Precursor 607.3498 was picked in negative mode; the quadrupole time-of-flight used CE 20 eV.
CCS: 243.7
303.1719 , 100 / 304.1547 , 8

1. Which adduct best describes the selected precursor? [2M-H]-
2. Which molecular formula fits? C17H24N2O3
3. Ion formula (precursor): C34H47N4O6-
4. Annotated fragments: 303.1719 C17H23N2O3-
